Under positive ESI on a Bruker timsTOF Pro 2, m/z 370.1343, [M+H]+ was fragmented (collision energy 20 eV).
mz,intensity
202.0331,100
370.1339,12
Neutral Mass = 369.1259
Formula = C18H19N5O2S
Fragments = 202.0331 C11H8NOS+
Groups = amide; benzene ring; piperidine; thiazole
Smiles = Cc1nc(-c2ccc(C(=O)N3CCCCC3c3nc(=O)[nH][nH]3)cc2)cs1
